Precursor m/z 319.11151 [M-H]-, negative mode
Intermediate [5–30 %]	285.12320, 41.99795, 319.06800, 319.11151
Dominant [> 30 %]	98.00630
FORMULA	C16H20N2O3S
GROUPS	alcohol, urea, benzene ring, thiophene
SMILES	Cc1ccc(C(CNC(=O)Nc2cccs2)OCCO)cc1
INSTRUMENT	Orbitrap ID-X
COLLISION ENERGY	NCE 20%
